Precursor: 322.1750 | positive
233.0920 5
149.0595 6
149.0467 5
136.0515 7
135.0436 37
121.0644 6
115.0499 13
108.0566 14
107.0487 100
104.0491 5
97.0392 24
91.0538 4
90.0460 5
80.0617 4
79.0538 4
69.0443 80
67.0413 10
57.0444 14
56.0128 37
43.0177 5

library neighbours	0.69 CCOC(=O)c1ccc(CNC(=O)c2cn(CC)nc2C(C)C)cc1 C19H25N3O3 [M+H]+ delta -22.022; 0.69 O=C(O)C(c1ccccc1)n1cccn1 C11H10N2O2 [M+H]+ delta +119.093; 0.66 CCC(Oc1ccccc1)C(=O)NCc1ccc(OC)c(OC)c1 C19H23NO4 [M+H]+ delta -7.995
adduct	[M+H]+
neutral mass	321.1689
formula	C16H23N3O4
fragments	149.0595 C9H9O2+, 135.0436 C8H7O2+, 115.0499 C4H7N2O2+, 107.0487 C7H7O+, 97.0392 C4H5N2O+, 69.0443 C3H5N2+, 67.0413 C4H5N+, 57.0444 C2H5N2+
diagnostic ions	107.0487 = hydroxybenzyl
rdbe	7
smiles	COc1cc(CNC(C)(C)CO)ccc1OCc1nc(C)no1
instrument	Orbitrap ID-X
collision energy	60% (normalized)
